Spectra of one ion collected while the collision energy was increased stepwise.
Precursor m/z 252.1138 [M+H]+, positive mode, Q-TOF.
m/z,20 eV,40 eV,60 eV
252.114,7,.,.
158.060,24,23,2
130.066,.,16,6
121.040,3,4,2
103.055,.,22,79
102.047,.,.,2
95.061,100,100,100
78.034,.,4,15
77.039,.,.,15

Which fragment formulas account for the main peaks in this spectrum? 158.060 C10H8NO+; 130.066 C9H8N+; 95.061 C5H7N2+; 78.034 C5H4N+; 77.039 C6H5+. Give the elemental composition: C15H13N3O. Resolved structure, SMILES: Cc1ccc2cc(C(=O)Nc3ccncc3)[nH]c2c1.
